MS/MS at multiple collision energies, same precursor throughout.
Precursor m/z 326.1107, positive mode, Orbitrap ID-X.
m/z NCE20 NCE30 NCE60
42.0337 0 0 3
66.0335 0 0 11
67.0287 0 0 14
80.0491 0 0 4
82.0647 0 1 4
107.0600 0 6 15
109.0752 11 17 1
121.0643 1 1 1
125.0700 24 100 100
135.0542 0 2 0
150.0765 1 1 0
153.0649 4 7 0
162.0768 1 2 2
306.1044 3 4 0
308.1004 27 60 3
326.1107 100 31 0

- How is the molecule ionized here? [M+H]+
- What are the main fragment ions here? 308.1004 C15H13F3N3O+; 107.0600 C6H7N2+
- Neutral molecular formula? C15H14F3N3O2
- Predicted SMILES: COc1ccc(C(F)(F)F)cc1NC(=O)c1nc(C)cc(C)n1
